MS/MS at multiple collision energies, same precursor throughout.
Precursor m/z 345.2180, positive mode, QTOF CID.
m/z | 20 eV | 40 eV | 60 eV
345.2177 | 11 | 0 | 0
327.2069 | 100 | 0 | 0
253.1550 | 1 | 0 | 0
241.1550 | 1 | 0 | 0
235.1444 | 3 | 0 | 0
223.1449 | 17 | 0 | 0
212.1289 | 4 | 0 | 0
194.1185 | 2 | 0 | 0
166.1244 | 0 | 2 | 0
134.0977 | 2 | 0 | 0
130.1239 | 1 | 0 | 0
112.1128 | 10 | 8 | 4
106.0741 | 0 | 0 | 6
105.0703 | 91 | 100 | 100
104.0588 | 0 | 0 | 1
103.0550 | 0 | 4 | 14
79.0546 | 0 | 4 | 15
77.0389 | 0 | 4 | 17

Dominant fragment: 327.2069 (C20H27N2O2+) at low energy, 105.0703 (C8H9+) at high energy.
1. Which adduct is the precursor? [M+H]+
2. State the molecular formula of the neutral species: C20H28N2O3
3. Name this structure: N-cyclopropyl-N-(2-hydroxy-2-methylpropyl)-1-[(4-methylphenyl)methyl]-5-oxopyrrolidine-3-carboxamide
4. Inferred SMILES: Cc1ccc(CN2CC(C(=O)N(CC(C)(C)O)C3CC3)CC2=O)cc1
